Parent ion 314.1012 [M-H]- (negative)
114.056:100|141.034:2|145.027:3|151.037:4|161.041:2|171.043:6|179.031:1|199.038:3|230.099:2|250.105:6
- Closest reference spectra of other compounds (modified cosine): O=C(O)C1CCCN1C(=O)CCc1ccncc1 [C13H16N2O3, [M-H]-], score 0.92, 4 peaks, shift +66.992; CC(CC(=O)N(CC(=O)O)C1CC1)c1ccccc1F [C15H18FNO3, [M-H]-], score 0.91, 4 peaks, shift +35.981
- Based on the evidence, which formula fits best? C15H16F3NO3
- Annotation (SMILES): O=C(O)C1CCCN1C(=O)CCc1ccc(C(F)(F)F)cc1
- MS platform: Bruker timsTOF Pro 2
- Energy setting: 40 eV
- Collision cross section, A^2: 170.9
